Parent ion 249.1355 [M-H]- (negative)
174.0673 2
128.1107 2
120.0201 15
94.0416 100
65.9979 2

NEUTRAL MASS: 250.1430
FORMULA: C12H18N4O2
SMILES: CC(C)(O)C1CCCN1C(=O)Nc1cccnn1
INSTRUMENT: Bruker timsTOF Pro 2
COLLISION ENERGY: 40 eV
CCS: 160.0
